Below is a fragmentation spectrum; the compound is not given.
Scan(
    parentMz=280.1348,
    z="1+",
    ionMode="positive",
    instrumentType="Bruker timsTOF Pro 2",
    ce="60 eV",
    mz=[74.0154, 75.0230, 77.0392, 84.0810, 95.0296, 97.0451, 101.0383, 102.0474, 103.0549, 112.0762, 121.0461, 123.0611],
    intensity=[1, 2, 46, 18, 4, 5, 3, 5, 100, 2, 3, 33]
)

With [M+H]+ as the ion type, we get M = 280.1348 - 1.0073 = 279.1275.
formula_candidates=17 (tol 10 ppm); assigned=C15H18FNO3; error=+1.6 ppm; rdbe=7
Interpretation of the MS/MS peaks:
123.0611 C8H8F+, loss of C7H11NO3
97.0451 C6H6F+, loss of C9H13NO3
95.0296 C6H4F+, loss of C9H15NO3
84.0810 C5H10N+, loss of C10H9FO3; tetrahydropyridinium (piperidine type)
Conclusion: 1-[2-(3-fluorophenyl)propanoyl]piperidine-3-carboxylic acid, C15H18FNO3, CC(C(=O)N1CCCC(C(=O)O)C1)c1cccc(F)c1.
